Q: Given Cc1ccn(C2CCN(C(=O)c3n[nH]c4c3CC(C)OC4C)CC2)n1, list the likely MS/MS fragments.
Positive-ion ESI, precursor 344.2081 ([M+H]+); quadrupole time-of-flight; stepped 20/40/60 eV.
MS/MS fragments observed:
mz = [179.0827,344.2090,135.0562,262.1553,208.1087,166.1346,84.0813]
y = [100,67,44,24,5,5,3]
Ion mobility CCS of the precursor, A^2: 182.4
